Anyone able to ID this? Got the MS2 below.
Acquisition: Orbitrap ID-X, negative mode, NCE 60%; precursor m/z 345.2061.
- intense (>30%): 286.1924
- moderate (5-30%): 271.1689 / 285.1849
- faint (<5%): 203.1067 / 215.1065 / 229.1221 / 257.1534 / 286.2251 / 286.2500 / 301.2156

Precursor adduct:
[M-H]-
What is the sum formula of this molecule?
C21H30O4
Anyone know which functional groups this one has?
carboxylic acid; phenol; methoxy; benzene ring
Elucidated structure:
COc1c(C(C)C)cc2c(c1O)C1(C(=O)O)CCCC(C)(C)C1CC2
Compound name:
12-O-Methylcarnosic acid
